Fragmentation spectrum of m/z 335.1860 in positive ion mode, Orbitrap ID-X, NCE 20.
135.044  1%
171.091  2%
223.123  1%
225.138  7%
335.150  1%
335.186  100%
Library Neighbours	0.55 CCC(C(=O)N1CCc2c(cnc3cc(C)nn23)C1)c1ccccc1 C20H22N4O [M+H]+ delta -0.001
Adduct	[M+H]+
Neutral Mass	334.1794
Candidate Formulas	C12H26N6O3S (0.0 ppm), C20H22N4O (-1.9 ppm), C14H27ClN4O3 (+4.7 ppm); 15 CHNOPSFCl formulas within 5 ppm
Formula	C20H22N4O
Precursor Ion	C20H23N4O+
Smiles	Cc1cnc(OCC2CCCN(c3ccnc4ccccc34)C2)nc1
